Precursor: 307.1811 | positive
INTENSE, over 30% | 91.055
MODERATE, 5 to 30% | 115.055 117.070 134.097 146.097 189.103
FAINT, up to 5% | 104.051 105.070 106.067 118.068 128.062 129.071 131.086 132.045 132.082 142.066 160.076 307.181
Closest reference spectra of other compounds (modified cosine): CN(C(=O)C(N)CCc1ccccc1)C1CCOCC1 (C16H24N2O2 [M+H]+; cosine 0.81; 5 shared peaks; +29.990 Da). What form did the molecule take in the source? [M+H]+. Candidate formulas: C20H22N2O (+2.0 ppm), C15H28FO3P (-7.1 ppm), C9H22N8O4 (-8.4 ppm); 19 CHNOPSFCl formulas within 10 ppm. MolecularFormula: C20H22N2O. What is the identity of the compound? 3-methyl-2-phenyl-N-(1-phenylcyclopropyl)azetidine-1-carboxamide. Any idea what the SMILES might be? CC1CN(C(=O)NC2(c3ccccc3)CC2)C1c1ccccc1. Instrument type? Bruker timsTOF Pro 2. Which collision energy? stepped 20/40/60 eV. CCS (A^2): 172.2.
